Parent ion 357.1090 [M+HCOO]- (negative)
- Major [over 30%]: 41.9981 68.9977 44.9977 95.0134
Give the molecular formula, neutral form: C17H16N2O4
Annotate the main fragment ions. 95.0134 C5H3O2-, 41.9981 CNO-
Chemical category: Indoles and derivatives / Indoles
Moieties: amide, methoxy, benzene ring, indole
Best-matching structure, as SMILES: C(Cc1c[nH]c2ccc(OC)cc12)NC(=O)c1cc(=O)cco1
What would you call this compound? Piromelatine
Instrument: Orbitrap ID-X
Collision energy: NCE 60
